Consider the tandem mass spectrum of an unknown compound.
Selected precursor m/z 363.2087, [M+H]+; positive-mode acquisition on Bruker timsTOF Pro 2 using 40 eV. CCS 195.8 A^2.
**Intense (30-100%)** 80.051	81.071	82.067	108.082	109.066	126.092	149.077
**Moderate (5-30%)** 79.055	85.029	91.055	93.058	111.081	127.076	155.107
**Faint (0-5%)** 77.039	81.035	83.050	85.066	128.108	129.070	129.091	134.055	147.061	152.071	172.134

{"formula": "C20H27FN2O3", "smiles": "CCOC1CC(NC(=O)NC2CC(c3cccc(F)c3)C2)C12CCCO2"}
